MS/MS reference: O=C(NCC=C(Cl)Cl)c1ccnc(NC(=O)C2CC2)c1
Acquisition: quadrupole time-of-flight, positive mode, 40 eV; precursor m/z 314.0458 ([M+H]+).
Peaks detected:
90.034;0.06 C6H4N+
94.053;0.13 C5H6N2+
108.961;0.12 C3H3Cl2+
120.056;0.21 C6H6N3+
146.072;0.15 C8H8N3+
150.067;0.20 C7H8N3O+
174.067;0.50 C9H8N3O+
210.044;0.11
228.993;0.09 C9H7Cl2N2O+
246.020;1.00 C9H10Cl2N3O+
